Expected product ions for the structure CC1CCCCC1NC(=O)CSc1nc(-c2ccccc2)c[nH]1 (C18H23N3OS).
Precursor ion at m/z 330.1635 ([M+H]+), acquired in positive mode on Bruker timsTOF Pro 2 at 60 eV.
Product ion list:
LARGE, > 30 %: 117.058; 148.022. MEDIUM, 5–30 %: 91.055; 121.012; 145.077; 175.033; 176.041; 189.049.
Ion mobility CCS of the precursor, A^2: 187.0
